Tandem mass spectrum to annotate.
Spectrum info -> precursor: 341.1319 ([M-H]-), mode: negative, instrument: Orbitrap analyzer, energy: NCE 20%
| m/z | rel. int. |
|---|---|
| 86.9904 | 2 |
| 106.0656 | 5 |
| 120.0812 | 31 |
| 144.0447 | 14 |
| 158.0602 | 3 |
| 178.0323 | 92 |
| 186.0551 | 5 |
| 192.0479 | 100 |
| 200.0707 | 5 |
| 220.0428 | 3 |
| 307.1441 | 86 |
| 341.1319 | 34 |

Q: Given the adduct [M-H]-, what is the neutral mass? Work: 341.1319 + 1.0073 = 342.1392 Da.
Against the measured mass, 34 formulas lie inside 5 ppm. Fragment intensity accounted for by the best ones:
C12H19FN8OS +1.5 ppm, 72%
C11H18N8O5 -2.5 ppm, 73%
C19H22N2O2S -3.0 ppm, 100%
C13H21F3N2O5 -3.2 ppm, 67%
The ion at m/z 86.9904 discriminates the candidates: C19H22N2O2S gives C3H3OS-, while C11H18N8O5 offers no subformula.
Since C19H22N2O2S explains more fragment intensity than any rival, it was chosen (-3.0 ppm, RDBE 10).
Explained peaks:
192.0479 C10H10NOS-, loss of C9H11NO
178.0323 C9H8NOS-, loss of C10H13NO
144.0447 C9H6NO-, loss of C10H15NOS
120.0812 C8H10N-, loss of C11H11NO2S
106.0656 C7H8N-, loss of C12H13NO2S
Suggested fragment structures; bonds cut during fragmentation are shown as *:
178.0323 *SCC(=O)Nc1ccc(C)cc1
144.0447 *CC(=O)Nc1ccccc1C*
120.0812 *Nc1ccccc1CC
106.0656 *Nc1ccc(C)cc1
Formula C19H22N2O2S - structure CCc1ccccc1NC(=O)CSCC(=O)Nc1ccc(C)cc1.
